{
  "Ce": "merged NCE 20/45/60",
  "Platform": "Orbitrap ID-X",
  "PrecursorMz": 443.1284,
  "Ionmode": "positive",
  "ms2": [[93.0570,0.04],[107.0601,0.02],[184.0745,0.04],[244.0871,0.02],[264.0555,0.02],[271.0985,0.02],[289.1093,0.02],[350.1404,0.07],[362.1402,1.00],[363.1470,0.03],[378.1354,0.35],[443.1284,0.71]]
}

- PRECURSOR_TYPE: [M+H]+
- Identify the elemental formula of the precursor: C23H19N6O2S+
- For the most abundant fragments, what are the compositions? 363.1470 C23H17N5+, 362.1402 C23H16N5+, 93.0570 C6H7N+
- Going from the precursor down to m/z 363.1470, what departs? H2NO2S
- Assigned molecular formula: C23H18N6O2S
- Assigned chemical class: Organoheterocyclic compounds > Diazines > Pyrimidines and pyrimidine derivatives
- Name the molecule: CDK2 inhibitor 73
- What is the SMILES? NS(=O)(=O)c1ccc(Nc2nc(-c3cccc(-c4ccccc4)c3)c3[nH]cnc3n2)cc1
